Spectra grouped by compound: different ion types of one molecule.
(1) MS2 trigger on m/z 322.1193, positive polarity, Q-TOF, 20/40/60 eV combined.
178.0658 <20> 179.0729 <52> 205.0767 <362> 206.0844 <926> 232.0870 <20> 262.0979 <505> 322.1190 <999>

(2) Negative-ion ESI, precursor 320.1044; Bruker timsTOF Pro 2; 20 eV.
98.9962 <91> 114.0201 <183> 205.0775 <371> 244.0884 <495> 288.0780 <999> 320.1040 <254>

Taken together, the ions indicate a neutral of 321.1120 from 322.1193 as [M+H]+; 321.1117 from 320.1044 as [M-H]-.
Elemental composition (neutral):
C18H15N3O3
What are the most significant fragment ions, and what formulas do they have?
from the [M-H]- precursor, 288.0780 C17H10N3O2-; 244.0884 C16H10N3-; 205.0775 C14H9N2-; 114.0201 C4H4NO3-; 98.9962 C3HNO3-
Deduced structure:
COC(=O)CNC(=O)c1cc(-c2ccncc2)nc2ccccc12
